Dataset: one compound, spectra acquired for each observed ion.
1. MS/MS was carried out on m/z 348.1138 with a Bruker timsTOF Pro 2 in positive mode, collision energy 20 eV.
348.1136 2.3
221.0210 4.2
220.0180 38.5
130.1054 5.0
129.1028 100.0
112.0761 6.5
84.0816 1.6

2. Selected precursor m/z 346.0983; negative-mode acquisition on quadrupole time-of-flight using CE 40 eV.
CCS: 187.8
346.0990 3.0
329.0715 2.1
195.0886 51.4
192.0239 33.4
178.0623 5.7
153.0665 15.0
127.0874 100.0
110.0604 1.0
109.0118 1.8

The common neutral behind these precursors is 347.1065 from 348.1138 as [M+H]+, 347.1056 from 346.0983 as [M-H]-.
Composition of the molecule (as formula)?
C15H17N5O3S
Write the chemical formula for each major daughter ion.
from the [M-H]- precursor, 192.0239 C8H6N3OS-, 153.0665 C7H9N2O2-, 127.0874 C6H11N2O-
Predicted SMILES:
NC(=O)C1CCCN(C(=O)Nc2nnc(C=Cc3ccco3)s2)C1
